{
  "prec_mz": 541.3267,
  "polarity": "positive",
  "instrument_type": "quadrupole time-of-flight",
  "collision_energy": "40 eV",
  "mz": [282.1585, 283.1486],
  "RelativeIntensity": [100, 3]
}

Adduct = [2M+Na]+
Neutral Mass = 259.1685
Formula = C15H21N3O
Precursor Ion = C30H42N6NaO2+
Fragments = 282.1585 C15H21N3NaO+
